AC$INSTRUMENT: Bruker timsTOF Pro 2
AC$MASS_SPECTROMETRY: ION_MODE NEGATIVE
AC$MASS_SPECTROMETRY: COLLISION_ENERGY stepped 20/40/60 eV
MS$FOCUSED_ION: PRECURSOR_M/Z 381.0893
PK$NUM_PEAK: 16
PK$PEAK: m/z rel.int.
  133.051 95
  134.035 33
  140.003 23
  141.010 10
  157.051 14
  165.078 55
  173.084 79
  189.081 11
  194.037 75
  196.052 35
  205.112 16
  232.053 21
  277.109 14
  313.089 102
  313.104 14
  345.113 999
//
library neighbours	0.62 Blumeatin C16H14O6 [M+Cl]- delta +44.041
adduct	[M+Cl]-
formula	C17H19ClN4O2
groups	methoxy, tertiary amine, benzene ring, pyrrolidine, aryl chloride
name	5-[(2S,4R)-1-[(6-chloro-2H-chromen-3-yl)methyl]-4-methoxypyrrolidin-2-yl]-1H-1,2,4-triazole
smiles	COC1CC(c2ncn[nH]2)N(CC2=Cc3cc(Cl)ccc3OC2)C1
